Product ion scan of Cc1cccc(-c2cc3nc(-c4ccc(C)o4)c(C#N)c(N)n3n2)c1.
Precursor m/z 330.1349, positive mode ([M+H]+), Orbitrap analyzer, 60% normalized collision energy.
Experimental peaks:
peaks:
  91.0539: 999  # C7H7+
  65.0382: 229  # C5H5+
  157.0760: 172
  330.1362: 153  # C19H16N5O+
  171.0666: 134
  287.1176: 104
  43.0176: 88
  286.1098: 73  # C17H12N5+
  109.0645: 70
  157.0394: 67
  195.0666: 60  # C11H7N4+
  119.0601: 55
  261.1142: 54  # C16H13N4+
  239.0807: 53  # C12H9N5O+
  144.0554: 43
  133.0632: 41
